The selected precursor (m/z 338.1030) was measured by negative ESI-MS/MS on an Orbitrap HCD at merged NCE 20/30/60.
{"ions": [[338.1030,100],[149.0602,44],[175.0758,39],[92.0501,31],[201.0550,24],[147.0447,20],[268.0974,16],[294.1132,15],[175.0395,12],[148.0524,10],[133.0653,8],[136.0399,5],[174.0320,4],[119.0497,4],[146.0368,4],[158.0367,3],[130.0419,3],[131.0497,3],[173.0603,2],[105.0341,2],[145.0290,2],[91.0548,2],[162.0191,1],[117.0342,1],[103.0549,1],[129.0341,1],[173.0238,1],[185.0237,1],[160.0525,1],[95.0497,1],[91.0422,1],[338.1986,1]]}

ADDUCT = [M-H]-
CANDIDATE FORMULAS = C11H21N3O7S (+0.8 ppm), C19H17NO5 (-1.2 ppm), C12H14FN7O4 (+3.4 ppm); 34 CHNOPSFCl formulas within 5 ppm
FORMULA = C19H17NO5
PRECURSOR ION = C19H16NO5-
SMILES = N(C(=O)C1CC1c1ccc2c(c1)OCCO2)c1ccc(C(=O)O)cc1
